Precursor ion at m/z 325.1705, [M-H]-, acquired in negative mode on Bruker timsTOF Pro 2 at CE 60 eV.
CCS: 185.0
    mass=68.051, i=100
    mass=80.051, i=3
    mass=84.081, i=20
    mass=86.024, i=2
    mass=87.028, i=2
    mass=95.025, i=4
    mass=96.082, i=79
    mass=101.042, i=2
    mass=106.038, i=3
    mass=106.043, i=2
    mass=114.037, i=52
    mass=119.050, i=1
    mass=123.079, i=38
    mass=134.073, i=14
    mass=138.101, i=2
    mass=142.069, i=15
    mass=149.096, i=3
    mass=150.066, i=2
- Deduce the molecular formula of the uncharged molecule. C15H26N4O2S
- Product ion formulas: 142.069 C7H12NS-, 114.037 C5H8NS-, 96.082 C6H10N-, 84.081 C5H10N-, 68.051 C4H6N-
- Proposed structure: N(CCO)(C(=O)Nc1cn(C)nc1C(C)C)C1CCSCC1
